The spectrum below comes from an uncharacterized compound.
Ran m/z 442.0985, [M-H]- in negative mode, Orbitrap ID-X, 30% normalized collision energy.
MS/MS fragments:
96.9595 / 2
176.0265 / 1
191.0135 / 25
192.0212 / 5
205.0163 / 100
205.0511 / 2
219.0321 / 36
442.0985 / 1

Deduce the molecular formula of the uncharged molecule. C22H22ClN3O3S. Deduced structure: O=c1ccc(-c2ccc(Cl)cc2)nn1CCNS(=O)(=O)c1ccc2c(c1)CCCC2.
